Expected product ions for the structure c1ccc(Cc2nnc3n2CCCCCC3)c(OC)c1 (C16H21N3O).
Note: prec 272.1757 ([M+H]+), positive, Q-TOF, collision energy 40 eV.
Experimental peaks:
91.055:22 96.056:20 97.064:20 110.072:18 121.065:23 122.072:25 136.087:18 150.103:16 164.119:85 189.090:60 202.098:25 203.106:38 212.119:20 215.105:14 216.113:22 228.114:57 240.150:35 242.129:42 257.153:32 272.176:100
